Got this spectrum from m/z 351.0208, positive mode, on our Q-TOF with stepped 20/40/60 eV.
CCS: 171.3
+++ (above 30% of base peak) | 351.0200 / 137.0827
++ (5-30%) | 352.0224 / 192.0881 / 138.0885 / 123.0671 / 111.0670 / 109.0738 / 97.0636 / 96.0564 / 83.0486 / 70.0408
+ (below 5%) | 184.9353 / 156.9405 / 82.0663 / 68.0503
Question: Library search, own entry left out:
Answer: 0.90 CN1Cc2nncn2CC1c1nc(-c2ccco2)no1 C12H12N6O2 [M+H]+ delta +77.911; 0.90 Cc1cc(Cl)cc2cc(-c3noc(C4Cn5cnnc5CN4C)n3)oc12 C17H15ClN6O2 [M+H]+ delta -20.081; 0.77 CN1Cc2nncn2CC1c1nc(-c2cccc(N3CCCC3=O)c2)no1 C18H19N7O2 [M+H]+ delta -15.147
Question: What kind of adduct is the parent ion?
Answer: [M+H]+
Question: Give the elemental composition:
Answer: C12H11BrN6O2
Question: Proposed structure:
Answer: CN1Cc2nncn2CC1c1nc(-c2ccc(Br)o2)no1
